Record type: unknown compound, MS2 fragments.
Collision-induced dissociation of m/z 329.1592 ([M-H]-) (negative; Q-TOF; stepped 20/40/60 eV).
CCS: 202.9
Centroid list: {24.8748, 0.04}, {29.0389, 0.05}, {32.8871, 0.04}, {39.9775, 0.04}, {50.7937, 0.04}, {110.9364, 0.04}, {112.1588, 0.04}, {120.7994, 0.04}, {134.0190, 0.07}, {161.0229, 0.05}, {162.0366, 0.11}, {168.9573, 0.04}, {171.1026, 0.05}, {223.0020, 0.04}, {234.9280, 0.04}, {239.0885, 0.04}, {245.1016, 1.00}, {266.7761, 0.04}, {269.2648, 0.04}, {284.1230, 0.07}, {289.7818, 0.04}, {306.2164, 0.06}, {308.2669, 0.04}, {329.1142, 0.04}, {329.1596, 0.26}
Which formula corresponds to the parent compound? C15H21F3N4O. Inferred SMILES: CC(C)CC(=O)N1CCC(Nc2ccc(C(F)(F)F)nn2)CC1.
